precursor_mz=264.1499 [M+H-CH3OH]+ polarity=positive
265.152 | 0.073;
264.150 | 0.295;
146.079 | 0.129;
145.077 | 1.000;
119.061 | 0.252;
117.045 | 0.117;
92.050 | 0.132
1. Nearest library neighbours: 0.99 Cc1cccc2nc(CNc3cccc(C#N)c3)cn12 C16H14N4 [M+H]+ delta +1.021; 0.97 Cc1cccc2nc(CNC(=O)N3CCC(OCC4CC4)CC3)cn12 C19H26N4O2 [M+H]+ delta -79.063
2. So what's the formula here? C18H21N3O
3. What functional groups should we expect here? methoxy; aniline nitrogen; benzene ring; pyridine; imidazole
4. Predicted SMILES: c1ccc2nc(CNc3cccc(C(C)OC)c3)cn2c1C
5. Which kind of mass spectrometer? Bruker timsTOF Pro 2
6. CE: 20/40/60 eV combined
7. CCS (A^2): 163.5
